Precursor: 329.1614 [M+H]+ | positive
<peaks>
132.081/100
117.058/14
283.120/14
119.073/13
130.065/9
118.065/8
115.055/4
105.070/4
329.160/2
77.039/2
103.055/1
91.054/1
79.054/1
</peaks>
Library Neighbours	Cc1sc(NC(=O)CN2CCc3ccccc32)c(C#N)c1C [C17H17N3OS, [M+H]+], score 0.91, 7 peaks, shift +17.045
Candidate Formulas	C17H20N4O3 (+1.8 ppm), C9H24N6O5S (+3.8 ppm), C12H18F2N8O (-9.3 ppm); 45 CHNOPSFCl formulas within 10 ppm
Formula	C17H20N4O3
Groups	ester; amide; aniline nitrogen; benzene ring; pyrazole
Smiles	CCOC(=O)c1cnn(C)c1NC(=O)CN1CCc2ccccc21
Instrument	Bruker timsTOF Pro 2
Collision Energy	20/40/60 eV combined
Ccs	176.7
